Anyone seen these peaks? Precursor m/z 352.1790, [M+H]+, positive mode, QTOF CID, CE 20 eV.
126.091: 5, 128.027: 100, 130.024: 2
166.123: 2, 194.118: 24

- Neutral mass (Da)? 351.1714
- Suggest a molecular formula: C18H26ClN3O2
- Annotation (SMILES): CN(Cc1cc(Cl)cn1C)C(=O)C1CCC(NC(=O)C2CC2)CC1
- Name: N-[(4-chloro-1-methyl-1H-pyrrol-2-yl)methyl]-4-cyclopropaneamido-N-methylcyclohexane-1-carboxamide
